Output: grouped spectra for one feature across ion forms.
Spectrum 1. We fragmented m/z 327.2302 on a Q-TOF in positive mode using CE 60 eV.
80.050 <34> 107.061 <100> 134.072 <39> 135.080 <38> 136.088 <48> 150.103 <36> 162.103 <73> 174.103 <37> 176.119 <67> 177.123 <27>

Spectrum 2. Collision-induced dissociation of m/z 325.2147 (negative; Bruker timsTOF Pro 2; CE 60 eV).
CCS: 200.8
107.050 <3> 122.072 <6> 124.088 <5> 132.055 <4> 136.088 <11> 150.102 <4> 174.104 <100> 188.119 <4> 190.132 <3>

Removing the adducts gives 326.2229 from 327.2302 as [M+H]+, 326.2220 from 325.2147 as [M-H]-.
Formula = C18H26N6
Fragments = from the [M-H]- precursor, 174.104 C10H12N3-, 150.102 C8H12N3-, 136.088 C7H10N3-, 124.088 C6H10N3-, 122.072 C6H8N3-
Smiles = Cc1cnc(C)c(N2CC(c3nc(C(C)C)n[nH]3)C(C3CC3)C2)n1
